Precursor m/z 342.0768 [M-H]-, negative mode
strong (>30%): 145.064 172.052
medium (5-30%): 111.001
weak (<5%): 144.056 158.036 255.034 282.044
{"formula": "C16H14ClN5O2", "precursor_ion": "C16H13ClN5O2-", "smiles": "COc1ccc(Cl)cc1C(=O)Nc1ccc(-n2cnnn2)c(C)c1", "name": "5-chloro-2-methoxy-N-[3-methyl-4-(1H-1,2,3,4-tetrazol-1-yl)phenyl]benzamide", "instrument": "Bruker timsTOF Pro 2", "collision_energy": "40 eV", "ccs": "183.7"}
